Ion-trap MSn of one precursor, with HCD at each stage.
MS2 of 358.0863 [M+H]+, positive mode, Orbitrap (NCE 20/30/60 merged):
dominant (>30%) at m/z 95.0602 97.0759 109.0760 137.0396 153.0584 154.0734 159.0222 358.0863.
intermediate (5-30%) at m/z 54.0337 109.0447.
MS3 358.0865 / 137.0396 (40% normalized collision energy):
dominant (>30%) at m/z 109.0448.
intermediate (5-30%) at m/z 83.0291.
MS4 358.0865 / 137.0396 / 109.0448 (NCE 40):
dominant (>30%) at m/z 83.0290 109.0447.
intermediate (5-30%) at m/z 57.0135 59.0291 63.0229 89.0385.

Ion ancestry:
C14H17FN3O5S+, minus C6H11N3O4S gives C8H6FO+, minus CO gives C7H6F+
Which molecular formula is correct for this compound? C14H16FN3O5S. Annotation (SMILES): Cc1cnn(C)c1S(=O)(=O)NCC(Oc1ccc(F)cc1)C(=O)O.
